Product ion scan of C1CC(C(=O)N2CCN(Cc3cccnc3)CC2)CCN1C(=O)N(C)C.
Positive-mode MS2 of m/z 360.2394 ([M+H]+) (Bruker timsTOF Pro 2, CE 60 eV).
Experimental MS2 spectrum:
mz 94.0654 abund 999 <C6H8N+>
mz 92.0497 abund 839 <C6H6N+>
mz 222.1242 abund 296 <C11H16N3O2+>
mz 111.0555 abund 214 <C5H7N2O+>
mz 67.0544 abund 192 <C5H7+>
mz 72.0445 abund 190 <C3H6NO+>
mz 85.0756 abund 138 <C4H9N2+>
mz 83.0601 abund 92 <C4H7N2+>
mz 65.0391 abund 92 <C5H5+>
mz 178.1329 abund 82 <C10H16N3+>
mz 110.0606 abund 80 <C6H8NO+>
mz 69.0448 abund 65 <C3H5N2+>
mz 97.0642 abund 52 <C6H9O+>
mz 135.0923 abund 48 <C8H11N2+>
mz 179.1173 abund 44 <C10H15N2O+>
mz 167.1179 abund 36 <C9H15N2O+>
mz 112.0639 abund 31
mz 96.0813 abund 30 <C6H10N+>
mz 84.0686 abund 30 <C4H8N2+>
mz 80.0495 abund 28 <C5H6N+>
CCS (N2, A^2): 180.4
